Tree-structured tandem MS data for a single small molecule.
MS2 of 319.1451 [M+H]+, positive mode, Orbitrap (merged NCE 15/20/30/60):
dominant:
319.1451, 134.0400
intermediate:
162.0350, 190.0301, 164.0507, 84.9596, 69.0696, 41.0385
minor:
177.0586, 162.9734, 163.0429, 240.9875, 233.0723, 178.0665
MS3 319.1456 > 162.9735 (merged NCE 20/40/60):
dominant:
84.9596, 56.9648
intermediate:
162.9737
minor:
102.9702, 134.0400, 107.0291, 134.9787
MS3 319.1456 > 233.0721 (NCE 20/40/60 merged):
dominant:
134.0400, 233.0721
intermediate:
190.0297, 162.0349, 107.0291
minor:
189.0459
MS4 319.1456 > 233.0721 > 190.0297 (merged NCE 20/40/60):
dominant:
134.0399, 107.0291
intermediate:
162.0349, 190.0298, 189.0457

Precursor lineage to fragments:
C17H20FN2O3+ -(C5H10O)-> C12H10FN2O2+ -(C2H5N)-> C10H5FNO2+
1. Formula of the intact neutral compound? C17H19FN2O3
2. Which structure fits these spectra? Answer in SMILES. CCC1(C)COCCN1C(=O)c1cc(=O)[nH]c2ccc(F)cc12
